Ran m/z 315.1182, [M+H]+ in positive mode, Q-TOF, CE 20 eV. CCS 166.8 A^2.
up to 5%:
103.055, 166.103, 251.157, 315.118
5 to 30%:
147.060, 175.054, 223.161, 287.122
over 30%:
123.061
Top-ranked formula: C14H19FN2O3S
Key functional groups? lactam; sulfonamide; benzene ring; piperazine; aryl fluoride
Translate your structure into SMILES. CCC1C(=O)NCCN1S(=O)(=O)Cc1ccc(C)cc1F
Give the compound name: 3-ethyl-4-[(2-fluoro-4-methylphenyl)methanesulfonyl]piperazin-2-one
